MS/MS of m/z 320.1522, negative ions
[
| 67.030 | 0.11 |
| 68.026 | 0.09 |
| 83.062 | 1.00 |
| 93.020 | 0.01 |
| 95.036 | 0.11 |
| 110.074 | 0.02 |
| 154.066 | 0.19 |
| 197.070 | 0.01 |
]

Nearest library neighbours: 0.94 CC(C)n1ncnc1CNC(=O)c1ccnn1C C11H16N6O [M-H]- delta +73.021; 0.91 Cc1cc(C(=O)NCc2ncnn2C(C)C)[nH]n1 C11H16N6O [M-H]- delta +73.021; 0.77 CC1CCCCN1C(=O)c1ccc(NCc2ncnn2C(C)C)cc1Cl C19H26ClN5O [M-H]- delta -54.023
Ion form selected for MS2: [M-H]-
What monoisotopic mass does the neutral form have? 321.1590
Formulas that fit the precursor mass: C18H19N5O (+1.6 ppm), C18H27NS2 (+3.1 ppm), C16H24N3O2P (-3.5 ppm), C13H19F4N5 (+5.7 ppm); 27 CHNOPSFCl formulas within 10 ppm
What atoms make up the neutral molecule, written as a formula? C18H19N5O
Assign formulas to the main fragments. 154.066 C11H8N-; 95.036 C3H3N4-; 67.030 C3H3N2-
Structure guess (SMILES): CC(C)n1ncnc1CNC(=O)c1cncc(-c2ccccc2)c1
MS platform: Bruker timsTOF Pro 2
Which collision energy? 60 eV
CCS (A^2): 182.8
